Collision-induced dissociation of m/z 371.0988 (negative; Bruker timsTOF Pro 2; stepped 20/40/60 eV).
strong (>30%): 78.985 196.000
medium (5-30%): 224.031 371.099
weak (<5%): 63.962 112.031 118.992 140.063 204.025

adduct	[M-H]-
formula	C15H18F2N4O3S
groups	amide, sulfone, benzene ring
smiles	Cc1ccc(NC(=O)C(C)n2nc(C(F)F)c(S(C)(=O)=O)n2)c(C)c1
